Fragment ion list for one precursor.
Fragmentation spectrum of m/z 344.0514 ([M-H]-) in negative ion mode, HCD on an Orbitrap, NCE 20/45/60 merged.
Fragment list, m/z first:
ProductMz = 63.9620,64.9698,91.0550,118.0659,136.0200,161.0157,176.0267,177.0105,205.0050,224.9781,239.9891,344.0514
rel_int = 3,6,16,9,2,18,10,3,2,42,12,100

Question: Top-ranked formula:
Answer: C18H16ClNO2S
Question: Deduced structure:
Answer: O=S(=O)(NCCc1ccccc1)c1ccc(Cl)c2ccccc12
